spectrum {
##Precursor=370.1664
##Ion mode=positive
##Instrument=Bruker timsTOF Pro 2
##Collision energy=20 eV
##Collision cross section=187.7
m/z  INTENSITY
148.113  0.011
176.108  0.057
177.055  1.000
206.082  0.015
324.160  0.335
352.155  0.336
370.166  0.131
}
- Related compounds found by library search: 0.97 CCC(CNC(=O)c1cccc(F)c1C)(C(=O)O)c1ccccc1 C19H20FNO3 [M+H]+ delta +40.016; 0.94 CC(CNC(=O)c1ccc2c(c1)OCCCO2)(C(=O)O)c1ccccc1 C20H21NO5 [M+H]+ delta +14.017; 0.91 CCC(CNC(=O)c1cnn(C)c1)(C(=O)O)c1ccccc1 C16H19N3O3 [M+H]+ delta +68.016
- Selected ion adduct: [M+H]+
- Identify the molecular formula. C21H23NO5
- What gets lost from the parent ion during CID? H2O (water) to 352.155, CH2O2 (formic acid (or H2O + CO)) to 324.160
- What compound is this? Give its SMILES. CCC(CNC(=O)c1ccc2c(c1)OCCCO2)(C(=O)O)c1ccccc1
